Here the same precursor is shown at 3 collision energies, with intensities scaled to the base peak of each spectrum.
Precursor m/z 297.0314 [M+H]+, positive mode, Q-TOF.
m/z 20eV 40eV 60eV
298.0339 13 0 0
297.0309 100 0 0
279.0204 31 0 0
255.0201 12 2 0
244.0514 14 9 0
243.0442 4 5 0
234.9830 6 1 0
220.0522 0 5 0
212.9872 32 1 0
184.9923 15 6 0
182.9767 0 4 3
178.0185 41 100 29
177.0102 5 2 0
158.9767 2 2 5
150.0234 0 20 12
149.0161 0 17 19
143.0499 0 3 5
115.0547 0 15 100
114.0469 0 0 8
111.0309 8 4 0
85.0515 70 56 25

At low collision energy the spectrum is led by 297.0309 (C12H11Cl2N4O+); at high energy, 115.0547 (C9H7+) takes over.
Formula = C12H10Cl2N4O
Smiles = Clc1ccc(C2CC2C(=O)Nc2nnc[nH]2)cc1Cl
